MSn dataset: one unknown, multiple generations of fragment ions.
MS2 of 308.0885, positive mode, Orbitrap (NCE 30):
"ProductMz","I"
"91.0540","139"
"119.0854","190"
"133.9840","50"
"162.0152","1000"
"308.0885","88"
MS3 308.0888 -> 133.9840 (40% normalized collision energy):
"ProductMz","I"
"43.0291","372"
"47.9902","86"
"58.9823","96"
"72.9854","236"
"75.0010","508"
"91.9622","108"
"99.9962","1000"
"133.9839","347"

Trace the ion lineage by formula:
C14H18N3OS2+ -(C12H14O)-> C2H4N3S2+
Adduct	[M+H]+
Formula	C14H17N3OS2
Smiles	CCSc1nnc(NC(=O)C(CC)c2ccccc2)s1
